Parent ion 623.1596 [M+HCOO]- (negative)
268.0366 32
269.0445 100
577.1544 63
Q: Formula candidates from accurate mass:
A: C26H29Cl2FN6O4 (+0.4 ppm), C23H29ClF6N2O6 (-0.8 ppm), C28H27F5N4S2 (+2.9 ppm), C27H30O14 (-3.7 ppm); 399 CHNOPSFCl formulas within 5 ppm
Q: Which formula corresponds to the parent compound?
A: C27H30O14
Q: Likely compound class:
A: Flavonoid glycosides
Q: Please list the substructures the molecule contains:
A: phenol, alcohol, glycoside, benzene ring
Q: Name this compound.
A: Rhoifolin
Q: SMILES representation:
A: O(c1cc(O)c2c(=O)cc(-c3ccc(O)cc3)oc2c1)C1OC(CO)C(O)C(O)C1OC1OC(C)C(O)C(O)C1O
Q: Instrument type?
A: Orbitrap ID-X
Q: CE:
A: stepped or merged NCE 15/20/60
